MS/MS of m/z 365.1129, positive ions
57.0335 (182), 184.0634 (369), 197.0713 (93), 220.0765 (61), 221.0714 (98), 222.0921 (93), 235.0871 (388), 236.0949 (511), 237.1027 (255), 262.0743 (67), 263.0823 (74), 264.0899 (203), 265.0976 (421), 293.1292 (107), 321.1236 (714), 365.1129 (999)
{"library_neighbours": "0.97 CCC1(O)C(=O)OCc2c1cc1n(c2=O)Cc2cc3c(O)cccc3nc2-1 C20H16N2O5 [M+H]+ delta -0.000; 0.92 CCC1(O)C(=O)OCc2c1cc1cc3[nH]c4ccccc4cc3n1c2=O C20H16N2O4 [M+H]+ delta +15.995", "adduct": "[M+H]+", "candidate_formulas": "C20H16N2O5 (-0.8 ppm), C16H12F4N6 (-0.9 ppm), C21H17FN2OS (+2.9 ppm), C13H22ClN4O4P (-3.0 ppm), C10H25N2O8PS (-3.6 ppm); 62 CHNOPSFCl formulas within 5 ppm", "formula": "C20H16N2O5", "fragments": "321.1236 C19H17N2O3+, 265.0976 C16H13N2O2+, 237.1027 C15H13N2O+, 236.0949 C15H12N2O+, 235.0871 C15H11N2O+", "class": "Camptothecins", "np_class": "Alkaloids; Tryptophan alkaloids; Pyrroloquinoline alkaloids", "groups": "lactone; phenol; alcohol; benzene ring; pyridine", "smiles": "CCC1(O)C(=O)OCc2c1cc1n(c2=O)Cc2cc3cc(O)ccc3nc2-1", "name": "10-Hydroxycamptothecin", "instrument": "Orbitrap ID-X", "collision_energy": "merged NCE 20/45/60"}
